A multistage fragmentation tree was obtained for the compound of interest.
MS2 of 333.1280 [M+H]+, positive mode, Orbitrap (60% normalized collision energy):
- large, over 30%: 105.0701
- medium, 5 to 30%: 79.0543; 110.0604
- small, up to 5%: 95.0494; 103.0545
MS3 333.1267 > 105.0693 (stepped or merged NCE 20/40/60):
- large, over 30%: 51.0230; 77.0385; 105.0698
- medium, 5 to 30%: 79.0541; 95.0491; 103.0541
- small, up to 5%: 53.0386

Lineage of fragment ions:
C17H21N2O3S+ -(C9H12N2O3S)-> C8H9+
Question: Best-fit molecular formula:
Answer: C17H20N2O3S
Question: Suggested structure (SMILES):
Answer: Cc1cc(OC2CN(S(=O)(=O)CCc3ccccc3)C2)ccn1
